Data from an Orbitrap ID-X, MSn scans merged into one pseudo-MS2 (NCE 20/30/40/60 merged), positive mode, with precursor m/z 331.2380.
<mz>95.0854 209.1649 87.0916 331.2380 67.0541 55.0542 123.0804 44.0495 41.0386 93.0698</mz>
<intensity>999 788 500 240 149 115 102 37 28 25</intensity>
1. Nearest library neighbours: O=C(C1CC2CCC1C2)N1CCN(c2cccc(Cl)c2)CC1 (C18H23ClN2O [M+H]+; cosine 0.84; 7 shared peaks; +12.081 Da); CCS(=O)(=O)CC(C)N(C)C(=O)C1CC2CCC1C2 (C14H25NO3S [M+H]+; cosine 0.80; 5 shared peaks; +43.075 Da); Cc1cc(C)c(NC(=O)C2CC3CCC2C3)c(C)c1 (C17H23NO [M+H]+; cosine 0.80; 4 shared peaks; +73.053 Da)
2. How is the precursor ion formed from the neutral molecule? [M+H]+
3. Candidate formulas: C20H30N2O2 (0.0 ppm), C17H31FN2O3 (-3.5 ppm), C13H27FN8O (+4.7 ppm); 7 CHNOPSFCl formulas within 5 ppm
4. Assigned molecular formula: C20H30N2O2
5. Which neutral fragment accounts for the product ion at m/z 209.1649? C8H10O
6. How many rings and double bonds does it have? 7
7. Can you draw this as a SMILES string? O=C(C1CC2CCC1C2)N1CCN(C(=O)C2CC3CCC2C3)CC1
8. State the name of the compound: piperazine-1,4-diylbis(bicyclo[2.2.1]hept-2-ylmethanone)
